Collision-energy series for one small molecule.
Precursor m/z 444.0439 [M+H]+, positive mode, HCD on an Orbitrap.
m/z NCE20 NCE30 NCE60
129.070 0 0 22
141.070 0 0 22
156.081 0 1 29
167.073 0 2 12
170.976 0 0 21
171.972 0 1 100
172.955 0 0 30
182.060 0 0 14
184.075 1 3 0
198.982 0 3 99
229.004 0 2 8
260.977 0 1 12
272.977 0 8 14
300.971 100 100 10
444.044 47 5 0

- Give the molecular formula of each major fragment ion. 300.971 C10H7Cl2N4OS+, 272.977 C9H7Cl2N4S+, 260.977 C8H7Cl2N4S+, 182.060 C12H8NO+, 167.073 C12H9N+, 156.081 C11H10N+, 129.070 C10H9+
- What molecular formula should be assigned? C20H15Cl2N5OS
- Proposed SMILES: Nn1c(SCC(=O)Nc2ccc3ccccc3c2)nnc1-c1ccc(Cl)c(Cl)c1
